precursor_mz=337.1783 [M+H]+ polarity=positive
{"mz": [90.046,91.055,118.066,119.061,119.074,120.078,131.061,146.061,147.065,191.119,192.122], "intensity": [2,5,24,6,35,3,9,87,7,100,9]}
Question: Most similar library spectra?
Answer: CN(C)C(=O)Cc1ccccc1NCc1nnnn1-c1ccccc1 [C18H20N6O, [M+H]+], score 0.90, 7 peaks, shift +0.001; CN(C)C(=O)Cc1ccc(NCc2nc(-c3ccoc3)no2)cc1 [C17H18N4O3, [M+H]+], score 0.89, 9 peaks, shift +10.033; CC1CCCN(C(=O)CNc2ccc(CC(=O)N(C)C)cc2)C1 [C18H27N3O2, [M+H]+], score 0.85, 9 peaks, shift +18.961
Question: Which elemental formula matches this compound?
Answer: C18H20N6O
Question: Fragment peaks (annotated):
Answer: 191.119 C11H15N2O+; 146.061 C9H8NO+; 131.061 C8H7N2+; 119.074 C8H9N+; 118.066 C8H8N+
Question: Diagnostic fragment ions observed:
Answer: 91.055 = benzyl/tropylium
Question: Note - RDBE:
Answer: 12
Question: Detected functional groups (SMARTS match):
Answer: amide, aniline nitrogen, benzene ring
Question: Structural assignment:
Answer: CN(C)C(=O)Cc1ccc(NCc2nnnn2-c2ccccc2)cc1
Question: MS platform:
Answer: Bruker timsTOF Pro 2
Question: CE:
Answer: 40 eV
Question: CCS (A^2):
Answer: 183.1
